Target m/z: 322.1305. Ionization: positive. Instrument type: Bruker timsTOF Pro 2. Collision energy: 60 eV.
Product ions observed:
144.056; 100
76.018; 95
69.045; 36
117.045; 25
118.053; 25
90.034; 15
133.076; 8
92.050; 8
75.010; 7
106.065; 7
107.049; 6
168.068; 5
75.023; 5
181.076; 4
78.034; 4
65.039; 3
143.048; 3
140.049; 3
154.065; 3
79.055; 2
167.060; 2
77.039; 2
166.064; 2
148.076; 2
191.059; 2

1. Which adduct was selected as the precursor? [M+H]+
2. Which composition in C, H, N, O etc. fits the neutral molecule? C17H15N5O2
3. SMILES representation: c1cc(-n2cccn2)cc(C(=O)Nc2cccc(C(=O)NC)c2)n1
